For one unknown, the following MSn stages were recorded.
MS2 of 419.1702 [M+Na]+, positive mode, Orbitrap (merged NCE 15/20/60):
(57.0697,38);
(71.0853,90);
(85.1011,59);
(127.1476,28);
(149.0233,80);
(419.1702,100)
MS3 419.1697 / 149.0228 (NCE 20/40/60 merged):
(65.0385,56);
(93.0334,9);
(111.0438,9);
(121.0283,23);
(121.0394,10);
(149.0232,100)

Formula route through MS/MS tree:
C21H24N4NaO4+, minus C13H19N4NaO gives C8H5O3+
Best-fit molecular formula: C21H24N4O4
Report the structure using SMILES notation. CCOC(=O)C1CCCN(C(=O)Cn2ccc3ccc(-c4nnc(C)o4)cc32)C1
Proposed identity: ETHYL 1-{2-[6-(5-METHYL-1,3,4-OXADIAZOL-2-YL)-1H-INDOL-1-YL]ACETYL}PIPERIDINE-3-CARBOXYLATE
